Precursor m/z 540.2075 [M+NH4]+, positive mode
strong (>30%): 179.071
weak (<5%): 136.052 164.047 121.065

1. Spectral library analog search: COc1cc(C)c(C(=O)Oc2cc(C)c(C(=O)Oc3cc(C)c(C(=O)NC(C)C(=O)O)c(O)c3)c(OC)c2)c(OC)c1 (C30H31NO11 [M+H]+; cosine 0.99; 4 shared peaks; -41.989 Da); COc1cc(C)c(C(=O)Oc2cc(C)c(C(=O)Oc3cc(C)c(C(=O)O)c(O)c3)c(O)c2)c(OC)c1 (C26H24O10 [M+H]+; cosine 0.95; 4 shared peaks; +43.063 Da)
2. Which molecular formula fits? C25H30O12
3. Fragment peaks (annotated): 179.071 C10H11O3+
4. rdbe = 11
5. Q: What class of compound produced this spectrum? Tannins
6. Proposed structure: COC(=O)c1c(C)cc(OC(=O)c2c(C)cc(OC)cc2OC)cc1OC1OC(CO)C(O)C(O)C1O
7. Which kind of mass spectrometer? Orbitrap ID-X
8. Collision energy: NCE 60
